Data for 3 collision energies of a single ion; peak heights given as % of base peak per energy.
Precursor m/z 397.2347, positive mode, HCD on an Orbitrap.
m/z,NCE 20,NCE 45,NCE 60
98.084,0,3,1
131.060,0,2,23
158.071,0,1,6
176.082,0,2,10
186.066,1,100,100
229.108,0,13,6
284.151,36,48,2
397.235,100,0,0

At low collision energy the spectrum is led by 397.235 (C21H29N6O2+); at high energy, 186.066 (C10H8N3O+) takes over.
Ion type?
[M+H]+
Propose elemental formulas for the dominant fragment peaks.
284.151 C15H18N5O+; 229.108 C12H13N4O+; 186.066 C10H8N3O+; 176.082 C9H10N3O+; 131.060 C8H7N2+
Determine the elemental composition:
C21H28N6O2
2D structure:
CNc1ncnc2cc(C(=O)N3CCN(CC(=O)N4CCCCC4)CC3)ccc12
